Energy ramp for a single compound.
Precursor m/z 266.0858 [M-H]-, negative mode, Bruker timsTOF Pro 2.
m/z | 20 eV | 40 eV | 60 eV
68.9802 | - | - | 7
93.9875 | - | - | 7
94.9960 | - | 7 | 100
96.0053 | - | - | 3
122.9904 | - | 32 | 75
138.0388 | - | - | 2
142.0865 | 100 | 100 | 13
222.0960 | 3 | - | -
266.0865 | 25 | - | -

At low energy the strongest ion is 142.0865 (C7H12NO2-), but at high energy 94.9960 (C5H3S-) outgrows it.
FRAGMENTS: 142.0865 C7H12NO2-, 122.9904 C6H3OS-, 94.9960 C5H3S-
FORMULA: C13H17NO3S
SMILES: O=C(Cc1ccsc1)N1CCC(CCC(=O)O)C1
